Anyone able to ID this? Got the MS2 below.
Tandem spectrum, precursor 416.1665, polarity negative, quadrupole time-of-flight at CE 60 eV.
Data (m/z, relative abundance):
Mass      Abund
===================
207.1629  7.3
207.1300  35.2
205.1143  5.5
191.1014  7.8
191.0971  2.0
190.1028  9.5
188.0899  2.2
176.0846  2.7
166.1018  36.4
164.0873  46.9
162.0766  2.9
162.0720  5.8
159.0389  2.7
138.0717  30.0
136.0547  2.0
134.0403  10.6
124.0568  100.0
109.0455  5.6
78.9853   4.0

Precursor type [M+HCOO]-; M(neutral) = 416.1665 - 44.9982 = 371.1683 Da.
Mass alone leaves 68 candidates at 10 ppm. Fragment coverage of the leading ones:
C15H20F3N7O +0.4 ppm, 100%
C17H26FN3O3S +1.1 ppm, 100%
C13H25N9S2 +2.3 ppm, 100%
Coverage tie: C17H26FN3O3S and C13H25N9S2. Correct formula C17H26FN3O3S, mass error +1.1 ppm, RDBE 6.
The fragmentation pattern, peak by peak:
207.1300 C12H16FN2-, loss of C6H11NO5S
205.1143 C12H14FN2-, loss of C6H13NO5S
190.1028 C7H16N3OS-, loss of C11H11FO4
164.0873 C10H11FN-, loss of C8H16N2O5S
162.0720 C10H9FN-, loss of C8H18N2O5S
138.0717 C8H9FN-, loss of C10H18N2O5S
124.0568 C7H7FN-, loss of C11H20N2O5S
109.0455 C7H6F-, loss of C11H21N3O5S
78.9853 CH3O2S-, loss of C17H24FN3O3
Which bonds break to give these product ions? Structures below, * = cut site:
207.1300 *NC1CCCN(c2ccc(F)cc2C)C1
205.1143 *NC1CCCN(c2ccc(F)cc2C)C1
124.0568 *N(*)c1ccc(F)cc1C
109.0455 *c1ccc(F)cc1C
In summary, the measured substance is Cc1cc(F)ccc1N1CCCC(NC(=O)N(C)CCS(C)(=O)=O)C1, of composition C17H26FN3O3S.
